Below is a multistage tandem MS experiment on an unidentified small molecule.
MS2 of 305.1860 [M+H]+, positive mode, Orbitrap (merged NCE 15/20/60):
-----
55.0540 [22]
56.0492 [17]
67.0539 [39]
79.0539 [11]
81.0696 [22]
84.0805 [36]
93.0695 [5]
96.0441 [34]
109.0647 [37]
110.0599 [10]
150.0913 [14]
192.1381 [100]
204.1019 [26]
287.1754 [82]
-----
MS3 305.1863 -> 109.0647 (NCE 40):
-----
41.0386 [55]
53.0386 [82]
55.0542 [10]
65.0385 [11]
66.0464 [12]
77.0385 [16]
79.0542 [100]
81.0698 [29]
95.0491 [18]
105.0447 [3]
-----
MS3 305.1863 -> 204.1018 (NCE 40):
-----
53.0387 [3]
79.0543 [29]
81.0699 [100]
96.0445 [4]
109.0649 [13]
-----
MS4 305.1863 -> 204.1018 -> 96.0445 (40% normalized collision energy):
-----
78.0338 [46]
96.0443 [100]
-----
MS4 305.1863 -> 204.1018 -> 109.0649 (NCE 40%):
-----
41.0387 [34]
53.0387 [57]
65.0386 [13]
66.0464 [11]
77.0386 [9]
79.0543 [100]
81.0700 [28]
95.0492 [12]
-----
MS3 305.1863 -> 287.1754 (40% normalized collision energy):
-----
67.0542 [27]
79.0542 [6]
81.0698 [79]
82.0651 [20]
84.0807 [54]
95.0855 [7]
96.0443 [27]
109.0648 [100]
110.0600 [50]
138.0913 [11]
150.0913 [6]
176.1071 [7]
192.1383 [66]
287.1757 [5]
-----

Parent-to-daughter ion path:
C17H25N2O3+ -(C10H16N2O2)-> C7H9O+
C17H25N2O3+ -(C5H11NO)-> C12H14NO2+ -(C7H8O)-> C5H6NO+
C17H25N2O3+ -(C5H11NO)-> C12H14NO2+ -(C5H5NO)-> C7H9O+
C17H25N2O3+ -(H2O)-> C17H23N2O2+
Anyone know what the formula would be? C17H24N2O3
SMILES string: C1CN(C(=O)CC(C)(O)C2CC2)CCC1Oc1ccccn1
